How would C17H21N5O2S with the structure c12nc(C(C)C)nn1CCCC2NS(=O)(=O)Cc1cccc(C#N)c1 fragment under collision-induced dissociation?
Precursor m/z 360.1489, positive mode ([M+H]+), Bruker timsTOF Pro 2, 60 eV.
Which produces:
89.039: 0.334; 111.068: 0.074; 116.050: 1.000; 137.083: 0.056; 152.119: 0.151; 164.119: 0.139; 165.116: 0.067; 179.130: 0.080
CCS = 181.9
